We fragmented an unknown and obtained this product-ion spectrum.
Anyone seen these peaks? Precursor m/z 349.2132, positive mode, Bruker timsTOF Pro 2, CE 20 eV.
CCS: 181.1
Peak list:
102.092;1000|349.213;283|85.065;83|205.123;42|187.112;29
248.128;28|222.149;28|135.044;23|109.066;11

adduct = [M+H]+
formula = C19H28N2O4
smiles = COc1ccccc1C1(CNC(=O)NCC2CCCO2)CCOCC1
